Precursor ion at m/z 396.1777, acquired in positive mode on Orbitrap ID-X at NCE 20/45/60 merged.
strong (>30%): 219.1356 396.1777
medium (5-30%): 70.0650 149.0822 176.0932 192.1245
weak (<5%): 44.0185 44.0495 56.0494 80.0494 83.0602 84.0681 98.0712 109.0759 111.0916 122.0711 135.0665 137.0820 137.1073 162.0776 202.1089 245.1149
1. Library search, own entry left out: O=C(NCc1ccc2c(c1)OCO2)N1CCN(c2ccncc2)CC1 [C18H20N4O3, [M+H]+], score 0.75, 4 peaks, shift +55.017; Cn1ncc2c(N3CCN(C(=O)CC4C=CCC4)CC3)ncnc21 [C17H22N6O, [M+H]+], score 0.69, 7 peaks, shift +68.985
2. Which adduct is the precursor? [M+H]+
3. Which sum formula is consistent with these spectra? C19H21N7O3
4. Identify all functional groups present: urea; benzene ring; piperazine
5. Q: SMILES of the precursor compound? Cc1nnc2cc(N3CCN(C(=O)Nc4ccc5c(c4)OCCO5)CC3)cnn12
6. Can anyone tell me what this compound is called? N-(2,3-DIHYDRO-1,4-BENZODIOXIN-6-YL)-4-{3-METHYL-[1,2,4]TRIAZOLO[4,3-B]PYRIDAZIN-7-YL}PIPERAZINE-1-CARBOXAMIDE
